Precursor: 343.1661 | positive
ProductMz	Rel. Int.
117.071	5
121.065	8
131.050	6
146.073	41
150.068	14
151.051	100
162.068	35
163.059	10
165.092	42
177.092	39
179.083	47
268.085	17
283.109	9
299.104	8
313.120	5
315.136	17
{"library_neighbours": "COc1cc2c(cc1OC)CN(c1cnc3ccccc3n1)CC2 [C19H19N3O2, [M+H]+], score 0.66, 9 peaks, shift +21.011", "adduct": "[M+H]+", "formula": "C19H22N2O4", "fragments": "315.136 C17H19N2O4+; 268.085 C15H12N2O3+; 179.083 C9H11N2O2+; 177.092 C11H13O2+; 165.092 C10H13O2+; 162.068 C10H10O2+; 151.051 C7H7N2O2+; 146.073 C10H10O+", "neutral_losses": "C2H4 (ethylene) to 315.136", "groups": "ester; methoxy; benzene ring; pyridine", "smiles": "CCOC(=O)c1ccc(N2CCc3cc(OC)c(OC)cc3C2)nc1", "instrument": "Bruker timsTOF Pro 2", "collision_energy": "40 eV", "ccs": "189.0"}
